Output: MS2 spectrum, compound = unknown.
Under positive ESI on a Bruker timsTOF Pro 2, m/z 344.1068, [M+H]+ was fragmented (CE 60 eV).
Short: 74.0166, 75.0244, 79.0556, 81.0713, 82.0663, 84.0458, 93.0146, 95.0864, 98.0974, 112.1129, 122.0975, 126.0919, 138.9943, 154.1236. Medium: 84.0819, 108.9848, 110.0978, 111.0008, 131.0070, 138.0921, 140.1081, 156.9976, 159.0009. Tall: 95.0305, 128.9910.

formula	C16H19ClFNO4
smiles	O=C(O)CCC1CCCCN1C(=O)COc1ccc(F)cc1Cl
name	3-{1-[2-(2-chloro-4-fluorophenoxy)acetyl]piperidin-2-yl}propanoic acid
